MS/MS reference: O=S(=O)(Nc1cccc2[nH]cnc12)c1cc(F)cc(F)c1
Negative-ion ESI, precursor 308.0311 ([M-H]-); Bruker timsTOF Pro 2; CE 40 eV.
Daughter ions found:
BIG PEAKS (> 30 %): 113.021
MID-SIZE PEAKS (5–30 %): 93.015, 176.983
SMALL PEAKS (≤ 5 %): 129.016, 204.057, 244.070
CCS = 159.5
